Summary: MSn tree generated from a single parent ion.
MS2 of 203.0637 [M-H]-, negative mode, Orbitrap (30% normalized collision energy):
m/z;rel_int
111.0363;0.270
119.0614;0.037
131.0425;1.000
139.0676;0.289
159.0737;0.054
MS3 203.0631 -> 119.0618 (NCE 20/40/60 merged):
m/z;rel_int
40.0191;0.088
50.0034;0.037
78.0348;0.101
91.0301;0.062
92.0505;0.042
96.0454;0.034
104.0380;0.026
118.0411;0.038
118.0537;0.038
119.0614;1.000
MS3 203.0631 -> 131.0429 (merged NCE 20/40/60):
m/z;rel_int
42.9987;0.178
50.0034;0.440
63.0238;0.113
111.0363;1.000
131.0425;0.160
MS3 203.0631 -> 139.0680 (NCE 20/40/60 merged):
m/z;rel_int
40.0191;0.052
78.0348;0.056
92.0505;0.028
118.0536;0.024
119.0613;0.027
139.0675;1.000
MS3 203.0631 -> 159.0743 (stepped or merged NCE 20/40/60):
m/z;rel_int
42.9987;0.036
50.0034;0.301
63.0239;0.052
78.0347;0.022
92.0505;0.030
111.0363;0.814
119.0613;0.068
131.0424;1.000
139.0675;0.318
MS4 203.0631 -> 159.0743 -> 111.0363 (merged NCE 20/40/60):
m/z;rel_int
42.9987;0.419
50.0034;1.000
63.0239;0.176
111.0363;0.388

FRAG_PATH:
C8H9F2N2O2- -(CH2F2O2)-> C7H7N2-
C8H9F2N2O2- -(C3H4O2)-> C5H5F2N2-
C8H9F2N2O2- -(CHFO2)-> C7H8FN2-
C8H9F2N2O2- -(CO2)-> C7H9F2N2- -(C2H5F)-> C5H4FN2-
Which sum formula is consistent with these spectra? C8H10F2N2O2
Resolved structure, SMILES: Cc1cc(C(F)F)nn1C(C)C(=O)O
Assigned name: 2-[3-(difluoromethyl)-5-methyl-1H-pyrazol-1-yl]propanoic acid
